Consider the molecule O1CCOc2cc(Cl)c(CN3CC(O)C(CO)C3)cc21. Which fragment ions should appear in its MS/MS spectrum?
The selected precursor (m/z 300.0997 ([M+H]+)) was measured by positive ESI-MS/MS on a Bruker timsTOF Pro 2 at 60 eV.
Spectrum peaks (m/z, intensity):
     Ion m/z    rel. int.   Annotation
======================================
     157.006         1.00    C7H6ClO2+
     183.022         0.41    C9H8ClO2+
     111.000         0.33      C6H4Cl+
      91.055         0.21        C7H7+
      75.023         0.17        C6H3+
     155.026         0.14     C8H8ClO+
     138.995         0.13     C7H4ClO+
     165.011         0.09     C9H6ClO+
CCS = 166.0
